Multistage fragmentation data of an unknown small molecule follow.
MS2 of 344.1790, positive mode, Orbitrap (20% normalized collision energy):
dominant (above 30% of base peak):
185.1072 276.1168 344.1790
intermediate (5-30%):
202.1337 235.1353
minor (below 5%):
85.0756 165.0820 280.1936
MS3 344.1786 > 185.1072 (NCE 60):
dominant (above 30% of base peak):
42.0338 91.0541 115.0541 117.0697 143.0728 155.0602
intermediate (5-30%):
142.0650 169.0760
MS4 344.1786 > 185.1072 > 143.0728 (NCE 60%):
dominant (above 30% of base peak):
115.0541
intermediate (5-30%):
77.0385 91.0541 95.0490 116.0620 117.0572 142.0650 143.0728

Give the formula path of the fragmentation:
C19H26N3OS+ -(C7H13NOS)-> C12H13N2+ -(C2H4N)-> C10H9N+
How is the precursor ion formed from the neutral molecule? [M+H]+. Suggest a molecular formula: C19H25N3OS. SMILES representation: Cn1cc(-c2ccc(CCNC(=O)CSC3CCCC3)cc2)cn1.
